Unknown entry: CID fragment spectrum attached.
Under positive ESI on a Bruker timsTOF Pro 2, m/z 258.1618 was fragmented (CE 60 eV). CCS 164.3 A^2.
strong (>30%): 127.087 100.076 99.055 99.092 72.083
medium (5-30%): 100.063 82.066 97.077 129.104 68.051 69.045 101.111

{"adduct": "[M+H]+", "formula": "C12H20FN3O2", "smiles": "CCN1CCN(C(=O)NC2CC(C)(F)C2)CC1=O"}
